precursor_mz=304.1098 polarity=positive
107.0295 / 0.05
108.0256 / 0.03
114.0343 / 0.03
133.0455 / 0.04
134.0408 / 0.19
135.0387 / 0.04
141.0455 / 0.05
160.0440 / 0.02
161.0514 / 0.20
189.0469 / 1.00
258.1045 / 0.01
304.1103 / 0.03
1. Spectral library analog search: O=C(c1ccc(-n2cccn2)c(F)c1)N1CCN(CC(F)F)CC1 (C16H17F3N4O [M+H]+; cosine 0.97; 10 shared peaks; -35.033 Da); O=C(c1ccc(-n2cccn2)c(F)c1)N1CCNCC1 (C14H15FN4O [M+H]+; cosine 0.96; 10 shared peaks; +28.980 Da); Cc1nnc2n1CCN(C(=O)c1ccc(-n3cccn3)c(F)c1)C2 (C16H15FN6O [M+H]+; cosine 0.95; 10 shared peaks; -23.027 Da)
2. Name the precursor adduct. [M+H]+
3. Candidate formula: C15H14FN3O3
4. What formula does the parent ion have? C15H15FN3O3+
5. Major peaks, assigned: 189.0469 C10H6FN2O+, 161.0514 C9H6FN2+, 134.0408 C8H5FN+, 108.0256 C6H3FN+, 107.0295 C7H4F+
6. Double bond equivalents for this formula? 10
7. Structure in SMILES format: c1ccnn1-c1ccc(C(=O)N2CCCC2C(=O)O)cc1F
8. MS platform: Bruker timsTOF Pro 2
9. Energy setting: stepped 20/40/60 eV
10. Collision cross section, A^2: 168.3
